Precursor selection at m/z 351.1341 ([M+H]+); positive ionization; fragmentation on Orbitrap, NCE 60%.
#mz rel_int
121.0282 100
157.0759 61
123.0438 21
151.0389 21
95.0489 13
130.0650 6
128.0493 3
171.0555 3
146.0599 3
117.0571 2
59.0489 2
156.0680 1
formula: C20H18N2O4
smiles: CCOC(=O)COc1ccccc1C(=O)c1cnn(-c2ccccc2)c1
